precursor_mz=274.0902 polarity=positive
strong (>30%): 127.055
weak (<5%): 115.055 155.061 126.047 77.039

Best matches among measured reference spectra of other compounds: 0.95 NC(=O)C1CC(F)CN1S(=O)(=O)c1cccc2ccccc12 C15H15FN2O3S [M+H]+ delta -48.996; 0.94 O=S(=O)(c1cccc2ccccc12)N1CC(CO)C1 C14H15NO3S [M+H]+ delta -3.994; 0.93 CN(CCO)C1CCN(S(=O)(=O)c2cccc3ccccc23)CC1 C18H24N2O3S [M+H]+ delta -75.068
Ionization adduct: [M+H-H2O]+
What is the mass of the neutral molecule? 291.0929
Which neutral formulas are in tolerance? C15H17NO3S (+2.0 ppm), C10H18ClN5OS (+4.9 ppm), C16H10FN5 (+5.0 ppm), C12H16ClF2N3O (-5.2 ppm), C8H14FN7O2S (+7.3 ppm); 30 CHNOPSFCl formulas within 10 ppm
Give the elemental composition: C15H17NO3S
Assign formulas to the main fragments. 127.055 C10H7+
SMILES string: O=S(=O)(NCC1(O)CCC1)c1cccc2ccccc12
Instrument: Bruker timsTOF Pro 2
Which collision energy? 40 eV
Collision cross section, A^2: 158.4
